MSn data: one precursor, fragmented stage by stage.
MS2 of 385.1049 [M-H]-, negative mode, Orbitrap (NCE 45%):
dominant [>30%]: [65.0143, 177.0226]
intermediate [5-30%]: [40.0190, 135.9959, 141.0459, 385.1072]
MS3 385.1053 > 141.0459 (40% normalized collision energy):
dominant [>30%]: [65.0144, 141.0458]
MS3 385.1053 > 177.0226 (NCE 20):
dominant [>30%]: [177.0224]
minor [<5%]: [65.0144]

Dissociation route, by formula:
C17H17ClF3N4O- -(C8H12ClF3N2O)-> C9H5N2-
C17H17ClF3N4O- -(C8H11F3N2O)-> C9H6ClN2-
1. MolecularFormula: C17H18ClF3N4O
2. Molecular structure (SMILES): O=C(NCC1CCN(CC(F)(F)F)C1)c1cc(-c2ccccc2Cl)n[nH]1
